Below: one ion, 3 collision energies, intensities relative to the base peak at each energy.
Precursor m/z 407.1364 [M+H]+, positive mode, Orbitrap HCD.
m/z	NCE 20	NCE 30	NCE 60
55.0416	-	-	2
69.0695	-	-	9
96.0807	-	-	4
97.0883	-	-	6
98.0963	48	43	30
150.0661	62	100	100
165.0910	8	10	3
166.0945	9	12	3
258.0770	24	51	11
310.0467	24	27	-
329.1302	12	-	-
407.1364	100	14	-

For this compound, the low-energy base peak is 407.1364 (C16H22F3N4O3S+) and the high-energy base peak is 150.0661 (C7H8N3O+).
1. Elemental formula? C16H21F3N4O3S
2. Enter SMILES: Cc1cn2nc(OCC3CCN(S(=O)(=O)CCC(F)(F)F)CC3)ccc2n1
